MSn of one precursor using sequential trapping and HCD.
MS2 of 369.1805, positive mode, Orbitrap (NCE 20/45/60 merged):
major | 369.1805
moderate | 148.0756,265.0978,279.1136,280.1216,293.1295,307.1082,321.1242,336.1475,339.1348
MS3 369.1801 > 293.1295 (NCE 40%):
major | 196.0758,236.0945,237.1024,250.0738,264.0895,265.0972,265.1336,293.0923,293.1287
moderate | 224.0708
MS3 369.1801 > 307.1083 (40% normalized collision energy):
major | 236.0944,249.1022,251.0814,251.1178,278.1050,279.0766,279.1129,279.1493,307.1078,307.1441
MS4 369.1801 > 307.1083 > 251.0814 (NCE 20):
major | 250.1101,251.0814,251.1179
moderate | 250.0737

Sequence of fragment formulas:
C21H25N2O4+ -(C3H8O2)-> C18H17N2O2+
C21H25N2O4+ -(C3H10O)-> C18H15N2O3+ -(C3H4O)-> C15H11N2O2+
Question: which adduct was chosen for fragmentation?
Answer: [M+H]+
Question: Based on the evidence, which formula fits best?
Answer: C21H24N2O4
Question: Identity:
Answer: Tubulin inhibitor 1
Question: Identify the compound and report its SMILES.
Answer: CCOc1ccc(-c2cn(C)nc2-c2cc(OC)c(OC)c(OC)c2)cc1
